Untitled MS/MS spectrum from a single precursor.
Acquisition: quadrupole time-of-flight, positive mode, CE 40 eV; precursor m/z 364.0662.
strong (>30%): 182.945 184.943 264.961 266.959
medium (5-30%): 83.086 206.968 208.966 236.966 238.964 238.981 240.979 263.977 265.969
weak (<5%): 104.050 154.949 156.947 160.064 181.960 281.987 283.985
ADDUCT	[M+H]+
PRECURSOR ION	C16H19BrN3O2+
FORMULA	C16H18BrN3O2
RDBE	9
GROUPS	amide; benzene ring; aryl bromide
SMILES	O=C(Cc1noc(-c2ccccc2Br)n1)NC1CCCCC1
